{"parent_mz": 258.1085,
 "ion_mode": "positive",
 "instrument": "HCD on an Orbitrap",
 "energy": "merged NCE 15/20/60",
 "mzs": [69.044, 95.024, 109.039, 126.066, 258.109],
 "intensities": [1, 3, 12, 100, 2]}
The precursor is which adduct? [M+H]+. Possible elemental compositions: C10H15N3O5 (+0.2 ppm), C10H21ClFNOS (-1.6 ppm), C13H20ClNS (+2.8 ppm), C7H16FN3O6 (-4.2 ppm); 10 CHNOPSFCl formulas within 5 ppm. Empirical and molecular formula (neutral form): C10H15N3O5. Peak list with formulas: 126.066 C5H8N3O+, 109.039 C5H5N2O+, 95.024 C4H3N2O+. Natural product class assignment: Carbohydrates; Nucleosides; Pyrimidine nucleos(t)ides. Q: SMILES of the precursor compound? Cn1c(=N)ccn(C2OC(CO)C(O)C2O)c1=O. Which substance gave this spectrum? 3-Methylcytidine. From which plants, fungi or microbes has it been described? Geodia barretti.
